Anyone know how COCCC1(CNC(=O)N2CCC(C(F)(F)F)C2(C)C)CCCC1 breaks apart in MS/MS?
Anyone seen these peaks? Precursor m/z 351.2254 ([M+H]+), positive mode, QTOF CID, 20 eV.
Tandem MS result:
109.1016 (2), 152.0688 (15), 152.1075 (25), 168.1002 (27), 184.1340 (14), 194.0793 (14), 319.1997 (23), 351.2257 (100)
CCS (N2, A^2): 178.9
